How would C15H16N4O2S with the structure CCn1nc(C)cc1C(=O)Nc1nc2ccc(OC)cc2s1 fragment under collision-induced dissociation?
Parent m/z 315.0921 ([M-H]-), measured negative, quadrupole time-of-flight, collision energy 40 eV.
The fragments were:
mz_array <- c(120.999, 134.036, 135.986, 148.994, 162.997, 164.005, 164.989, 190.992, 215.028, 242.039, 256.055, 258.035, 272.037, 285.045, 300.070)
intensity_array <- c(17, 2, 12, 15, 42, 24, 3, 26, 13, 27, 4, 4, 4, 20, 100)
ann <- c("C6H3NS-", "C6H4N3O-", NA, NA, "C7H3N2OS-", "C7H4N2OS-", NA, "C8H3N2O2S-", NA, "C12H8N3OS-", "C13H10N3OS-", "C12H8N3O2S-", "C12H8N4O2S-", "C13H9N4O2S-", "C14H12N4O2S-")
Ion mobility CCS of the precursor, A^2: 179.0
